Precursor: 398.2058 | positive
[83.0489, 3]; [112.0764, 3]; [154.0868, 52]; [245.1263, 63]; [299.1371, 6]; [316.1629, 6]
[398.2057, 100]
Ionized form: [M+H]+. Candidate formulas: C21H30F2NO2P (+0.8 ppm), C20H26F3N3O2 (+2.0 ppm), C12H25F2N9O4 (-3.1 ppm); 72 CHNOPSFCl formulas within 10 ppm. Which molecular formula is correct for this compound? C20H26F3N3O2. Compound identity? 2-methyl-N-[3-oxo-3-(4-{[4-(trifluoromethyl)phenyl]methyl}piperazin-1-yl)propyl]cyclopropane-1-carboxamide. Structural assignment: C(c1ccc(C(F)(F)F)cc1)N1CCN(C(=O)CCNC(=O)C2CC2C)CC1. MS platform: Bruker timsTOF Pro 2. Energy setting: 20 eV. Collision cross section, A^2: 189.3.
